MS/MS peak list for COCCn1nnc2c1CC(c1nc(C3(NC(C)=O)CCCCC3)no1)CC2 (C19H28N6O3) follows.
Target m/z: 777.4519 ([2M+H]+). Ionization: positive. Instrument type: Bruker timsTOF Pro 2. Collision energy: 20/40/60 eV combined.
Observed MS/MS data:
Low abundance (below 5%): 98.0957, 140.1082. Less abundant (5-30%): 250.1310, 152.1080. Abundant (above 30% of base peak): 389.2300.
